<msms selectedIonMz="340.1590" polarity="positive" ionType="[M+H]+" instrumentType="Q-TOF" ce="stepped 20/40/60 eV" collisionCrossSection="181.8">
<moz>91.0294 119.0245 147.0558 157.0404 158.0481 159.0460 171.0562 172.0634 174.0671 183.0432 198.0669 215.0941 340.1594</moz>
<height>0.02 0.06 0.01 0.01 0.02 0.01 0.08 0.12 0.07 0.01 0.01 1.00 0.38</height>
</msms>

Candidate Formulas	C19H27Cl2N (-1.0 ppm), C15H19F2N5O2 (+3.1 ppm), C9H21F4N5O4 (-3.7 ppm); 39 CHNOPSFCl formulas within 10 ppm
Formula	C15H19F2N5O2
Fragments	119.0245 C6H3N2O+
Smiles	Cc1cc(C)n(-c2ccc(NC(=O)N(CCO)CC(F)F)cn2)n1
